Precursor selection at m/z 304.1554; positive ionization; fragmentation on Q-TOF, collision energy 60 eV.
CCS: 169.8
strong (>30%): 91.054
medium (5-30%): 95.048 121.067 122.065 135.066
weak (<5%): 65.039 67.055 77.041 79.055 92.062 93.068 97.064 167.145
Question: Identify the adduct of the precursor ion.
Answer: [M+H-H2O]+
Question: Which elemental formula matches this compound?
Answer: C17H23NO5
Question: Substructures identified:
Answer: carboxylic acid, amide, methoxy, benzene ring
Question: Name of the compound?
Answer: 3-[2-(2-methoxyphenyl)acetamido]-2-(oxan-4-yl)propanoic acid
Question: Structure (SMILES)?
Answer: COc1ccccc1CC(=O)NCC(C(=O)O)C1CCOCC1
